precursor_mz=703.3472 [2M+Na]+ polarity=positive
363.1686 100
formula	C20H24N2O3
precursor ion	C40H48N4NaO6+
instrument	Bruker timsTOF Pro 2
collision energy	20 eV
ccs	256.6
